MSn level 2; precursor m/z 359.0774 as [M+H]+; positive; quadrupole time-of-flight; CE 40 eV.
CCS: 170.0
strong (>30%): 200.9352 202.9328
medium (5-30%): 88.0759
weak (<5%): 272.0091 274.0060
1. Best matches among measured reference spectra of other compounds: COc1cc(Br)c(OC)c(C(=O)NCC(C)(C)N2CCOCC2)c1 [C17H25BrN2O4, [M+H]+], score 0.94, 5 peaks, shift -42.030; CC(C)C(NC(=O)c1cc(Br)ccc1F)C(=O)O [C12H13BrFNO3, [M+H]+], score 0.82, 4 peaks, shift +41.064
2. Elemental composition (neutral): C15H20BrFN2O2
3. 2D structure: CC(C)(CNC(=O)c1ccc(F)cc1Br)N1CCOCC1
4. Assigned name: 2-bromo-4-fluoro-N-[2-methyl-2-(morpholin-4-yl)propyl]benzamide
